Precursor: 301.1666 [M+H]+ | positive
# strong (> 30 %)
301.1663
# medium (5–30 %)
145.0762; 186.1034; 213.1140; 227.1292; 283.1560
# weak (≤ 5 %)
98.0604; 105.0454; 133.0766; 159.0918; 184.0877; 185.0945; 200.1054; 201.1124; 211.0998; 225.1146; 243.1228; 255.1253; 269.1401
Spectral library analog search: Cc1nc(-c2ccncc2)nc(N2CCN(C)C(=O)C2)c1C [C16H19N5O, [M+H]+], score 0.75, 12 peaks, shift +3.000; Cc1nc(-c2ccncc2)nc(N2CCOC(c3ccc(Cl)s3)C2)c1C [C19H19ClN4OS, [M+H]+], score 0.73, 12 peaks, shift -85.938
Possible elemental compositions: C16H20N4O2 (+2.3 ppm), C11H20F4N4O (+6.7 ppm), C10H25ClN4O4 (+9.6 ppm); 25 CHNOPSFCl formulas within 10 ppm
Composition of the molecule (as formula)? C16H20N4O2
Output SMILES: Cc1nc(-c2ccncc2)nc(N2CCC(O)C(O)C2)c1C
MS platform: Bruker timsTOF Pro 2
Energy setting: 40 eV
CCS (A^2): 176.2
